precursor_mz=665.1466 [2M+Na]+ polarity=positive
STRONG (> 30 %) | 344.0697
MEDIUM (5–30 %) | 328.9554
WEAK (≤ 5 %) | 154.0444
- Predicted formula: C14H15N3O4S
- Please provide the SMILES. c1(C)ncc(S(=O)(=O)N2CC(CC(=O)O)c3ccccc32)[nH]1
- Instrument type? Bruker timsTOF Pro 2
- Collision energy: 40 eV
- Collision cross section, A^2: 240.2
